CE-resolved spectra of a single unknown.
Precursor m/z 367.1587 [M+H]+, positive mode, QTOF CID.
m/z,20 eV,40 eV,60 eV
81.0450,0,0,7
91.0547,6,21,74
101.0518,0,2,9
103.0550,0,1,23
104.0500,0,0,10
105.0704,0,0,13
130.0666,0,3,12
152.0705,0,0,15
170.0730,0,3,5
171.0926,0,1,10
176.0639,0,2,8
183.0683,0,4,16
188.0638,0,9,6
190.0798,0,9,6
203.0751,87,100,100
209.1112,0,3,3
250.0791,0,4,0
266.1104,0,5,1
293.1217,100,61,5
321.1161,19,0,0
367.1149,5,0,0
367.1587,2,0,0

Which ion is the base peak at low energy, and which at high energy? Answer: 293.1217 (C14H15F2N4O+) and 203.0751 (C7H9F2N4O+), respectively.
Key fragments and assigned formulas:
321.1161 C15H15F2N4O2+, 293.1217 C14H15F2N4O+, 203.0751 C7H9F2N4O+, 105.0704 C8H9+, 91.0547 C7H7+
From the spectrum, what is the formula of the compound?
C17H20F2N4O3
Q: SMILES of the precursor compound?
CCOC(C(=O)N1CCn2c(nn(CC(F)F)c2=O)C1)c1ccccc1
